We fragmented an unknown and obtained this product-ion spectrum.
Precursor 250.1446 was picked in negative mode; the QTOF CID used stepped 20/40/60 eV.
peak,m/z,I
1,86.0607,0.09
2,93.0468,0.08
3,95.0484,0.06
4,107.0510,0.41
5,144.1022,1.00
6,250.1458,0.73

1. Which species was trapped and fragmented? [M-H]-
2. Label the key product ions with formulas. 144.1022 C7H14NO2-, 107.0510 C7H7O-, 86.0607 C4H8NO-
3. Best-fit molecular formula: C14H21NO3
4. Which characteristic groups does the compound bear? phenol; alcohol; secondary amine; benzene ring
5. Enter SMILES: OCCC1(NCc2ccc(O)cc2)CCOCC1
6. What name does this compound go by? 4-({[4-(2-hydroxyethyl)oxan-4-yl]amino}methyl)phenol
